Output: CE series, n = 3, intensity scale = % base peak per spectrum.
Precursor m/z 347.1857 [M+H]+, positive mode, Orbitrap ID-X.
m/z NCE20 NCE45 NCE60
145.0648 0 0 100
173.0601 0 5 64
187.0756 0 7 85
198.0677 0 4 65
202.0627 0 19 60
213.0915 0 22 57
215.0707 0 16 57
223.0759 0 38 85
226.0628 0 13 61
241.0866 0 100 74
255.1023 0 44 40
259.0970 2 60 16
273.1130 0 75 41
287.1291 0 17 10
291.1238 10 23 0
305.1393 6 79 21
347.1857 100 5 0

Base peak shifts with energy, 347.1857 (C20H27O5+) first, then 145.0648 (C10H9O+) at the top of the ramp.
FORMULA	C20H26O5
CLASS	Phenylpropanoids and polyketides / Coumarins and derivatives
SMILES	C=CC(C)(C)c1cc2cc(CC(O)C(C)(C)O)c(OC)cc2oc1=O
NAME	Swietenocoumarin I
